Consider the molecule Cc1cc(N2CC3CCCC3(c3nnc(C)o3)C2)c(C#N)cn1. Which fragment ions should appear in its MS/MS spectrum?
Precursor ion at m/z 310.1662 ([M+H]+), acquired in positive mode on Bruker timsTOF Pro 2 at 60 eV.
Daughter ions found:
peaks = [(77.039, 13), (91.054, 14), (92.051, 10), (93.058, 12), (105.045, 9), (106.053, 11), (117.045, 6), (118.053, 53), (119.061, 29), (132.069, 6), (133.066, 17), (134.072, 70), (144.056, 5), (146.072, 100), (160.051, 10), (172.089, 7), (184.088, 7), (253.145, 6)]
